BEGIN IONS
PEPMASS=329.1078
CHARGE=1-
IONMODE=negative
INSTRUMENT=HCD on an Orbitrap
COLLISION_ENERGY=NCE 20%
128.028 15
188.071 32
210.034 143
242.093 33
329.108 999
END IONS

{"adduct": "[M-H]-", "formula": "C16H18N4O2S", "precursor_ion": "C16H17N4O2S-", "groups": "amide, lactam, benzene ring", "smiles": "C1(=O)CC(C(=O)Nc2nnc(CC)s2)CN1c1cccc(C)c1"}
